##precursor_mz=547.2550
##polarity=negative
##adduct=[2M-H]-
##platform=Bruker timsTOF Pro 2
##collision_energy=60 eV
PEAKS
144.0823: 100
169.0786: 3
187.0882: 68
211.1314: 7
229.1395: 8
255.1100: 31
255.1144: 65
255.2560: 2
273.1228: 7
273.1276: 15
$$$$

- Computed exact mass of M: 274.1317
- Candidate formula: C15H18N2O3
- Main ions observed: 255.1144 C15H15N2O2-, 187.0882 C11H11N2O-, 144.0823 C10H10N-
- Library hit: 4-[(4,5-dimethyl-1H-indol-2-yl)formamido]butanoic acid
- Structure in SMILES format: Cc1ccc2[nH]c(C(=O)NCCCC(=O)O)cc2c1C
